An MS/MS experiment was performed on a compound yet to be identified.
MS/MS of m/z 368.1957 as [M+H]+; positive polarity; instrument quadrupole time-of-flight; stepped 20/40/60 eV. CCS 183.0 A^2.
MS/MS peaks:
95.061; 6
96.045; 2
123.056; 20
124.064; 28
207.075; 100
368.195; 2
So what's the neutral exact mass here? 367.1871. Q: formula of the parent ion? C19H25F3N3O+. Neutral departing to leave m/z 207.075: C11H15N. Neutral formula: C19H24F3N3O. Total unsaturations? 8. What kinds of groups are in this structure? tertiary amine; benzene ring; pyrrolidine; pyrazole; trifluoromethyl. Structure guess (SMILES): Cc1nn(C)c(OCC(F)(F)F)c1CN1CCC(Cc2ccccc2)C1. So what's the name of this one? 4-[(3-benzylpyrrolidin-1-yl)methyl]-1,3-dimethyl-5-(2,2,2-trifluoroethoxy)-1H-pyrazole.
